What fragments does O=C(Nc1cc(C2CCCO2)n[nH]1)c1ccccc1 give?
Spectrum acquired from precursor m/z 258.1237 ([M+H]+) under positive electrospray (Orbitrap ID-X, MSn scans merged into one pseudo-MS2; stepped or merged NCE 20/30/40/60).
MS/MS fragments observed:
+++ 30-100%: 105.0334 [C7H5O+], 210.1025 [C13H12N3+], 222.1025 [C14H12N3+], 240.1130 [C14H14N3O+], 258.1234 [C14H16N3O2+]
++ 5-30%: 51.0229 [C4H3+], 65.0385, 79.0416 [C5H5N+], 95.0490, 104.0494 [C7H6N+], 209.0947 [C13H11N3+], 220.0869
